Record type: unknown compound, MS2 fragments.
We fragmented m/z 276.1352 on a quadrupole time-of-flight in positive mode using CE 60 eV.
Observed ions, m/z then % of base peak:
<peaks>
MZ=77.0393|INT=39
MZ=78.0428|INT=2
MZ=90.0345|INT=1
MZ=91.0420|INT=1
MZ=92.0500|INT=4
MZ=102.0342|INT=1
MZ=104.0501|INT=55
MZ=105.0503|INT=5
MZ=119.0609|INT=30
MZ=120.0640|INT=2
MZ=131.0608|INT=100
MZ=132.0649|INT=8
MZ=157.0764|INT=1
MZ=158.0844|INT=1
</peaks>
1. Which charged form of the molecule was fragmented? [M+H]+
2. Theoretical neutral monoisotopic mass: 275.1270
3. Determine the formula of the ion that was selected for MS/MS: C14H18N3O3+
4. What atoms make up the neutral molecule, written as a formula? C14H17N3O3
5. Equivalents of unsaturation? 8
6. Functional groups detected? carboxylic acid; amide; benzene ring; imidazole
7. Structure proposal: C(C)(C)(C(=O)O)C(=O)N(C)Cc1nc2ccccc2[nH]1
